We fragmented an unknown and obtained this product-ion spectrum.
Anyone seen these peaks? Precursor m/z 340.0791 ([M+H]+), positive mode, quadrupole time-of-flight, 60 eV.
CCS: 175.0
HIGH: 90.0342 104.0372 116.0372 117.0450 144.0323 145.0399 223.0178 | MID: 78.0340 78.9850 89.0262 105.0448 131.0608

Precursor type [M+H]+; M(neutral) = 340.0791 - 1.0073 = 339.0718 Da.
Candidates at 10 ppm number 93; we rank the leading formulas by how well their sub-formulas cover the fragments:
C14H17N3O3S2 +2.0 ppm, 100%
C12H22NO4PS2 -2.8 ppm, 100%
C13H19ClFNO4S +3.2 ppm, 100%
C12H19FNO5PS +3.7 ppm, 100%
C14H15ClFN5S -0.7 ppm, 94%
Coverage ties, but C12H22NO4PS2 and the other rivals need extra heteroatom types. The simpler C14H17N3O3S2 is right (+2.0 ppm; RDBE 8).
Fragments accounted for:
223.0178 C9H7N2O3S+, loss of C5H11NS
145.0399 C8H5N2O+, loss of C6H13NO2S2
144.0323 C8H4N2O+, loss of C6H14NO2S2
117.0450 C7H5N2+, loss of C7H13NO3S2
116.0372 C7H4N2+, loss of C7H14NO3S2
Conclusion: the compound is CS(=O)(=O)c1nc(C(=O)N2CCCSCC2)c2ccccn12, formula C14H17N3O3S2.
